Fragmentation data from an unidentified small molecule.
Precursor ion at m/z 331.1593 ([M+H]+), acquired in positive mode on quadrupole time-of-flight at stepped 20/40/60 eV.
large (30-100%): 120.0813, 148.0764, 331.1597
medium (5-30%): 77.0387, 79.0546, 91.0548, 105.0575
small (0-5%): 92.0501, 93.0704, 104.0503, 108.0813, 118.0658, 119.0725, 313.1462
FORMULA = C17H22N4OS
SMILES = CN(C)c1cccc(C(=O)Nc2ncc(C3CCNCC3)s2)c1
